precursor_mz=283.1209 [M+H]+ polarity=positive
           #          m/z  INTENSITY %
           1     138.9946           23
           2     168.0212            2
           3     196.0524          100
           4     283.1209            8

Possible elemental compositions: C14H19ClN2O2 (+0.4 ppm), C7H19ClN8S (-2.0 ppm), C10H20FN2O4P (-3.0 ppm), C12H23FO2S2 (+4.5 ppm); 12 CHNOPSFCl formulas within 5 ppm. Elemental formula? C14H19ClN2O2. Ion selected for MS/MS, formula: C14H20ClN2O2+. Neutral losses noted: C4H9NO (morpholine) to 196.0524. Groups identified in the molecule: amide; tertiary amine; benzene ring; morpholine; aryl chloride. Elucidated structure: O=C(NCCCN1CCOCC1)c1ccc(Cl)cc1. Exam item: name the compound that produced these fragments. Eprobemide. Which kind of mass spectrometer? Orbitrap ID-X. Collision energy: 30% (normalized).
